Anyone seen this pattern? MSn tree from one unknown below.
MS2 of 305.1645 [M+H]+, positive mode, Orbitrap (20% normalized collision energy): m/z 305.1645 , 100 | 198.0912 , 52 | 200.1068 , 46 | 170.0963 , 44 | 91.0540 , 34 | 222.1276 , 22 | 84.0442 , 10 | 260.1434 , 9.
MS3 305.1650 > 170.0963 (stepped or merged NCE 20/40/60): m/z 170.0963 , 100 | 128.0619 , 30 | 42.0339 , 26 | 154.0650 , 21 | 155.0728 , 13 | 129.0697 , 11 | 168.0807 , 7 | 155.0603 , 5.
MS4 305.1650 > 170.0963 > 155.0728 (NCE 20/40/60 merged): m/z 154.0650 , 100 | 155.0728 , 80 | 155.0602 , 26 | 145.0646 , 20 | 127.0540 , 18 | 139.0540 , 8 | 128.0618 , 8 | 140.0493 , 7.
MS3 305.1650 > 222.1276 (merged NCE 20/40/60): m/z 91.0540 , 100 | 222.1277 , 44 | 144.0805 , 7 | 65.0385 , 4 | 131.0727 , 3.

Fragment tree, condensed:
C20H21N2O+ -(C8H9NO)-> C12H12N+ -(CH3)-> C11H9N+
{"formula": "C20H20N2O", "smiles": "Cn1cc(C2CCC(=O)N2Cc2ccccc2)c2ccccc21", "name": "1-benzyl-5-(1-methylindol-3-yl)pyrrolidin-2-one"}
